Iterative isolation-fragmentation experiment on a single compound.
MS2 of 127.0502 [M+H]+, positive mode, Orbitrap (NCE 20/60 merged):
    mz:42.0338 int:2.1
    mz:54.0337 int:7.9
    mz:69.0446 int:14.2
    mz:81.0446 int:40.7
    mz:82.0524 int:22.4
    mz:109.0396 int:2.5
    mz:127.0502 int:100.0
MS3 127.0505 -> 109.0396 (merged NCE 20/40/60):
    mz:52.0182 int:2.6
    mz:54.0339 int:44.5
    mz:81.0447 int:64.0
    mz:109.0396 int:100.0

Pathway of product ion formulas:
C5H7N2O2+ -(H2O)-> C5H5N2O+
1. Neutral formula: C5H6N2O2
2. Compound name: 1-Imidazoleacetic acid
3. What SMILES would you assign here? O=C(O)Cn1ccnc1
